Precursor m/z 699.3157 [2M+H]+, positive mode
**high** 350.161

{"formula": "C19H19N5O2", "fragments": "350.161 C19H20N5O2+", "rdbe": "13", "instrument": "Bruker timsTOF Pro 2", "collision_energy": "40 eV", "ccs": "256.1"}
